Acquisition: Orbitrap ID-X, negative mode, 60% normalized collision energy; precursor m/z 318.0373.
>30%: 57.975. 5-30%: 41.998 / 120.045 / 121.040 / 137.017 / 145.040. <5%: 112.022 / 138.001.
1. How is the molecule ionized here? [M-H]-
2. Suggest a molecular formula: C14H13N3O2S2
3. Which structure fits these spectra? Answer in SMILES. Cc1cc(C(N)=O)c(NC(=S)NC(=O)c2ccccc2)s1
